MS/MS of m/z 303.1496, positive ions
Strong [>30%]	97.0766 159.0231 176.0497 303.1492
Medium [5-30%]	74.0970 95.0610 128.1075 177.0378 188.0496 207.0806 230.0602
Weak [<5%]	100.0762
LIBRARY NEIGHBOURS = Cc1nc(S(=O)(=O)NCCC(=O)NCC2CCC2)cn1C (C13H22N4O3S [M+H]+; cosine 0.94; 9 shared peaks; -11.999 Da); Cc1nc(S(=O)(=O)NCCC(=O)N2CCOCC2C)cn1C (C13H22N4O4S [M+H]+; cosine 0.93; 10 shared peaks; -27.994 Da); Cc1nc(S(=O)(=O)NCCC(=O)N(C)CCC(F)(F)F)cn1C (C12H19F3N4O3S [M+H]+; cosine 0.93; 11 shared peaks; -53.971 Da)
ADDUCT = [M+H]+
FORMULA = C12H22N4O3S
RDBE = 4
SMILES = CCN(CC)C(=O)CCNS(=O)(=O)c1cn(C)c(C)n1
INSTRUMENT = Bruker timsTOF Pro 2
COLLISION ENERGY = stepped 20/40/60 eV
CCS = 166.2
